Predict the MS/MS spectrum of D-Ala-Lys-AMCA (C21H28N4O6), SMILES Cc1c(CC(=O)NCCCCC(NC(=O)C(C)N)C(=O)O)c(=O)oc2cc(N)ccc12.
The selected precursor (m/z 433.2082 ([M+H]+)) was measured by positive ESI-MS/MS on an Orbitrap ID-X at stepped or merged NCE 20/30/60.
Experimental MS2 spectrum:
Mass	RelativeIntensity	ion
188.0709	100	C11H10NO2+
216.0659	39	C12H10NO3+
362.1713	4	C18H24N3O5+
433.2085	3	C21H29N4O6+
